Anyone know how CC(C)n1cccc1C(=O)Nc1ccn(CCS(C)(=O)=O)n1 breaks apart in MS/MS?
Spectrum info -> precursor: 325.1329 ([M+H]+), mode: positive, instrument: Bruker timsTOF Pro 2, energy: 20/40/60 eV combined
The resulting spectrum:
Large [above 30% of base peak]: 325.1337 [C14H21N4O3S+],136.0765 [C8H10NO+],110.0973 [C7H12N+],94.0295 [C5H4NO+],68.0499 [C4H6N+]
Medium [5-30%]: 307.1224 [C14H19N4O2S+],200.1062,107.0172 [C3H7O2S+]
